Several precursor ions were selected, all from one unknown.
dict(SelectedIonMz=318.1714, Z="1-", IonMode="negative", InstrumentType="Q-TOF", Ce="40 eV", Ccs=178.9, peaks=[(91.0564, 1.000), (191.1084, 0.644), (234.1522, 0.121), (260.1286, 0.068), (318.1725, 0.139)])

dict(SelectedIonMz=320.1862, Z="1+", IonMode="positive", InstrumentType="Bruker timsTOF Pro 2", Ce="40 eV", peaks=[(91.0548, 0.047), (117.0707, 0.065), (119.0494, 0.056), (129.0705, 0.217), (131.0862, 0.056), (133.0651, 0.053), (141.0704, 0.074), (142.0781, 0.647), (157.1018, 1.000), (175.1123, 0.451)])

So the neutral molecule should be 319.1787 from 318.1714 as [M-H]-, 319.1789 from 320.1862 as [M+H]+.
1. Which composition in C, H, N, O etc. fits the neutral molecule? C18H25NO4
2. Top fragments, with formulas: from the [M+H]+ precursor, 175.1123 C12H15O+; 157.1018 C12H13+; 142.0781 C11H10+; 141.0704 C11H9+; 129.0705 C10H9+
3. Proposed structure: CC(C)(C)Cc1ccccc1C(=O)N1CCOC(C)(C(=O)O)C1
